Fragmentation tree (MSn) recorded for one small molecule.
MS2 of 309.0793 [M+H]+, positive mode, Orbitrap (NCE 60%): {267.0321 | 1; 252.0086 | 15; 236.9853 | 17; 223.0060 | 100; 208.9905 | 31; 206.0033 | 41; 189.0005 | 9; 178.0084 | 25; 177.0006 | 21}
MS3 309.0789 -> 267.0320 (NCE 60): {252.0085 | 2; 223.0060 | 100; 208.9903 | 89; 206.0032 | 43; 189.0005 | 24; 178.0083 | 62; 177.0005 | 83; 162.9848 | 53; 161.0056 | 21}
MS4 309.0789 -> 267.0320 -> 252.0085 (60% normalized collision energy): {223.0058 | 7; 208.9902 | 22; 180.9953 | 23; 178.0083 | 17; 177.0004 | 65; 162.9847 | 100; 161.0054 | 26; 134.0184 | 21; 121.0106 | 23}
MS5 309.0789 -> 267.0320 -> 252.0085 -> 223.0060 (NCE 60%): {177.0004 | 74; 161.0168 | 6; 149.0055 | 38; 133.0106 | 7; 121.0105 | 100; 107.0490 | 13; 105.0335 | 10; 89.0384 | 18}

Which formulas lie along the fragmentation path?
C15H17O5S+ -(C3H6)-> C12H11O5S+ -(CH3)-> C11H8O5S+ -(CHO)-> C10H7O4S+
Question: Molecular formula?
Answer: C15H16O5S
Question: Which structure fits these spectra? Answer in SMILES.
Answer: COc1ccc2cc(C(=O)OC(C)C)sc(=O)c2c1OC
